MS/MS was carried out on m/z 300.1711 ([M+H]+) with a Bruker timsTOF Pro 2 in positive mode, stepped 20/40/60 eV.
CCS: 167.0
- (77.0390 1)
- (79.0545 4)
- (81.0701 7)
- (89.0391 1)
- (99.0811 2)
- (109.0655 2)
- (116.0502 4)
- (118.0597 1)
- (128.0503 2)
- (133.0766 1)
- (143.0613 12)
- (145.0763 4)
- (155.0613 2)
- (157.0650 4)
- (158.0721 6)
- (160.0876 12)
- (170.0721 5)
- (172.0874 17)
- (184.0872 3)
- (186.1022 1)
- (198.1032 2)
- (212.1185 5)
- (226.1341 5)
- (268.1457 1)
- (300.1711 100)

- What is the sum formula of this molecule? C17H21N3O2
- Major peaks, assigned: 172.0874 C10H10N3+; 160.0876 C9H10N3+; 158.0721 C9H8N3+; 143.0613 C9H7N2+; 81.0701 C6H9+
- Annotated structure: c1nc(N2CCCCC2CC(=O)OC)c2c(C)cccc2n1
- Name: methyl 2-[1-(5-methylquinazolin-4-yl)piperidin-2-yl]acetate
